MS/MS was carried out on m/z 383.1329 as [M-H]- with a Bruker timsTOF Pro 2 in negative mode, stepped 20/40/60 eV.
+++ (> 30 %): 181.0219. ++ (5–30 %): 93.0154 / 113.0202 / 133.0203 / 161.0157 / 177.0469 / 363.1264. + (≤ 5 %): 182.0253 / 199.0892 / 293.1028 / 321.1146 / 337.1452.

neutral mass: 384.1398
fragments: 363.1264 C20H16FN4O2-, 181.0219 C8H3F2N2O-, 161.0157 C8H2FN2O-, 133.0203 C7H2FN2-, 113.0202 C6H3F2-
formula: C20H18F2N4O2
smiles: CC(=O)Nc1cccc2c1CCN(Cc1noc(-c3ccc(F)cc3F)n1)C2
name: N-(2-{[5-(2,4-difluorophenyl)-1,2,4-oxadiazol-3-yl]methyl}-1,2,3,4-tetrahydroisoquinolin-5-yl)acetamide
